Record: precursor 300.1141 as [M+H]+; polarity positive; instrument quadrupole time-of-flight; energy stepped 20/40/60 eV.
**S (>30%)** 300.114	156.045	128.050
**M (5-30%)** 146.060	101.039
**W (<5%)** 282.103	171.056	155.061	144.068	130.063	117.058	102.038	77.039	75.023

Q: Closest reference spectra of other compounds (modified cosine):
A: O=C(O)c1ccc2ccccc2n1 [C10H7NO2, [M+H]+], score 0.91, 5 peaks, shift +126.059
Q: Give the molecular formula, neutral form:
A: C19H13N3O
Q: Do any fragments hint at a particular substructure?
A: 77.039 = phenyl
Q: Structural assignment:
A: O=C(Nc1cccc2ncccc12)c1cccc2cccnc12
